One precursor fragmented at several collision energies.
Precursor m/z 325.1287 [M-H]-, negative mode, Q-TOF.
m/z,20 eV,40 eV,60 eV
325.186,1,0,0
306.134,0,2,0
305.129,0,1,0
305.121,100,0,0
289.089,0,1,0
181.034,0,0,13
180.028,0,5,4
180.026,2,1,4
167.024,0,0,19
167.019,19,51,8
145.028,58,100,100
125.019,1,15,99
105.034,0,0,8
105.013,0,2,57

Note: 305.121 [C15H15F2N4O-] is the top peak at low CE, replaced by 145.028 [C7H4F3-] once the energy is high.
FORMULA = C15H17F3N4O
SMILES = CC(C)c1nnc(CNC(=O)Cc2cc(F)c(F)cc2F)n1C
